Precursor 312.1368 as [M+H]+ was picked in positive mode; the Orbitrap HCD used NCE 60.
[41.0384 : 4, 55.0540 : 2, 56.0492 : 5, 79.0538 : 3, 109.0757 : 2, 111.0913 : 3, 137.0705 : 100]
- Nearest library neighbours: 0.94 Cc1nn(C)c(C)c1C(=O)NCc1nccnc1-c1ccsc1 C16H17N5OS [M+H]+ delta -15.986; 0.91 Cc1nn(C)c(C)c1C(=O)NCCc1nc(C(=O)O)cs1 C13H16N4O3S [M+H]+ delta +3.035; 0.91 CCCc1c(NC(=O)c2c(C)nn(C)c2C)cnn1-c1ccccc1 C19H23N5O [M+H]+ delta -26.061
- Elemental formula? C14H21N3O3S
- Assign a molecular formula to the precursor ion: C14H22N3O3S+
- Rings/DBs: 6
- Molecular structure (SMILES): C=CCN(C(=O)c1c(C)nn(C)c1C)C1CCS(=O)(=O)C1
